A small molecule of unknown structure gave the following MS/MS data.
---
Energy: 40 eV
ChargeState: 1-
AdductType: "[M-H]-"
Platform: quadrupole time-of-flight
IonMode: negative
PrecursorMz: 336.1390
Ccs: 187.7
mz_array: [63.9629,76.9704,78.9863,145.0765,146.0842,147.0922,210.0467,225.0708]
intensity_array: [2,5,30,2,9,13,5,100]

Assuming [M-H]-, what neutral mass results? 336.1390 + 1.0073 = 337.1463 Da.
Formula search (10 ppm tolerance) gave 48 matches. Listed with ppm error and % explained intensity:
C16H23N3O3S +0.8 ppm, 100%
C13H24FN3O4S -2.6 ppm, 96%
C10H24N7O2PS +3.8 ppm, 100%
C9H20FN9O2S +5.4 ppm, 100%
Fragment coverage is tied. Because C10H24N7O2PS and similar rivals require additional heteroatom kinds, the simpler C16H23N3O3S is chosen (+0.8 ppm; RDBE 7).
Candidate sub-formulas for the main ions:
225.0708 C10H13N2O2S-, loss of C6H9NO
210.0467 C9H10N2O2S-, loss of C7H12NO
147.0922 C9H11N2-, loss of C7H11NO3S
78.9863 CH3O2S-, loss of C15H19N3O
76.9704 CHO2S-, loss of C15H21N3O
Here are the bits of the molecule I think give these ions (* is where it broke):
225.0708 *N1CCc2c(cccc2NS(C)(=O)=O)C1
210.0467 *N1CCc2c(cccc2NS(*)(=O)=O)C1
147.0922 *Nc1cccc2c1CCN(*)C2
78.9863 *S(C)(=O)=O
The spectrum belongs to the C16H23N3O3S compound c1(NS(C)(=O)=O)cccc2c1CCN(C(=O)NCC=C(C)C)C2.
Alternative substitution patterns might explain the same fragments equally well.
